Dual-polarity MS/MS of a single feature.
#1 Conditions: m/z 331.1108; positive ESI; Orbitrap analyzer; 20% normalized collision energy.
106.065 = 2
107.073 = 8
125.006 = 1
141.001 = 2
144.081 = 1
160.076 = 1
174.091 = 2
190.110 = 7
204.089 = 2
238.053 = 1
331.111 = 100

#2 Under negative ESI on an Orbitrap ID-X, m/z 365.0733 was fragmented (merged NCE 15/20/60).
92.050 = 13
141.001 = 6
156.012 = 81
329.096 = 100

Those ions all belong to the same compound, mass 330.1035 from 331.1108 as [M+H]+, 330.1039 from 365.0733 as [M+Cl]-.
1. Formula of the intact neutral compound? C17H18N2O3S
2. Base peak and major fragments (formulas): from the [M+Cl]- precursor, 329.096 C17H17N2O3S-
3. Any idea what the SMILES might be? O=C1CC(CNS(=O)(=O)c2ccccc2)CN1c1ccccc1
